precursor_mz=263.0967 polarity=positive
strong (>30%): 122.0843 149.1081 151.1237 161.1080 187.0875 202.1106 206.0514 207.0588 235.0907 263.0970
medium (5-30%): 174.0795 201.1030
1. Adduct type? [M+H]+
2. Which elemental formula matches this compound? C12H14N4OS
3. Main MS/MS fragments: 161.1080 C10H13N2+, 151.1237 C9H15N2+, 149.1081 C9H13N2+
4. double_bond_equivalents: 8
5. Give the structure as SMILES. CCNc1cc(C)ccc1NC(=O)c1csnn1
6. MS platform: Bruker timsTOF Pro 2
7. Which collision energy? 20 eV
8. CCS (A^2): 158.6
